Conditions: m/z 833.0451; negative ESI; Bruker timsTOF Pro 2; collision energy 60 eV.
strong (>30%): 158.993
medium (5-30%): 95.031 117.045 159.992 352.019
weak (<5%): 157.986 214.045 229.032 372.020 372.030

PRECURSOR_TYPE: [2M-H]-. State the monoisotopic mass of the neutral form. 417.0253. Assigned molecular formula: C18H12FN3O4S2. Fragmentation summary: 95.031 C6H4F-. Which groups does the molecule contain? carboxylic acid; aniline nitrogen; sulfonamide; benzene ring; imidazole; thiazole; aryl fluoride. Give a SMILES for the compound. O=C(O)c1cc(S(=O)(=O)Nc2ccc(-c3cn4ccsc4n3)cc2)ccc1F. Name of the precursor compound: 2-fluoro-5-[(4-{imidazo[2,1-b][1,3]thiazol-6-yl}phenyl)sulfamoyl]benzoic acid.
